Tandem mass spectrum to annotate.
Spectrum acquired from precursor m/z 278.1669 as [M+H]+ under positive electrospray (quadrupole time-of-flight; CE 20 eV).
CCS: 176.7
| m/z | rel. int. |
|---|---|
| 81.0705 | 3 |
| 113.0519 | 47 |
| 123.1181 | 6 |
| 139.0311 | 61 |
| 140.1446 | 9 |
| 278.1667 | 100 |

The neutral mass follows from [M+H]+ as 278.1669 - 1.0073 = 277.1596 Da.
Even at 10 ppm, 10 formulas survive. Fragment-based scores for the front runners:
C17H24ClN -0.4 ppm, 63%
C12H21F2N3O2 -2.0 ppm, 52%
C15H20FN3O +2.1 ppm, 100%
C18H19N3 +6.2 ppm, 63%
The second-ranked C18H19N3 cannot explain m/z 113.0519, whereas C15H20FN3O assigns it as C5H6FN2+.
We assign C15H20FN3O, which fits the MS/MS peaks best (+2.1 ppm; RDBE = 7).
Candidate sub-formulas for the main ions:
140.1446 C9H18N+, loss of C6H3FN2O
139.0311 C6H4FN2O+, loss of C9H17N
123.1181 C9H15+, loss of C6H6FN3O
113.0519 C5H6FN2+, loss of C10H15NO
81.0705 C6H9+, loss of C9H12FN3O
Q: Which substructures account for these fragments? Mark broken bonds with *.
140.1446 *NC1CCCC(C2CC2)C1
139.0311 *C(=O)Nc1cncc(F)c1
123.1181 *C1CCCC(C2CC2)C1
113.0519 *Nc1cncc(F)c1
Compound: O=C(Nc1cncc(F)c1)NC1CCCC(C2CC2)C1; Formula: C15H20FN3O
